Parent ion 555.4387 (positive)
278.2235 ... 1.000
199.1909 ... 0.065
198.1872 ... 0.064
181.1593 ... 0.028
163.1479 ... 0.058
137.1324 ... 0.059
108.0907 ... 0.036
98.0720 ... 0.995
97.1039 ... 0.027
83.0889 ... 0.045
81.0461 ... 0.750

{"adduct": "[2M+H]+", "formula": "C16H27N3O", "fragments": "278.2235 C16H28N3O+, 98.0720 C4H8N3+, 81.0461 C4H5N2+", "name": "2-(4-tert-butylcyclohexyl)-N-[(1H-imidazol-2-yl)methyl]acetamide", "smiles": "C(=O)(CC1CCC(C(C)(C)C)CC1)NCc1ncc[nH]1", "instrument": "Bruker timsTOF Pro 2", "collision_energy": "60 eV", "ccs": "248.5"}
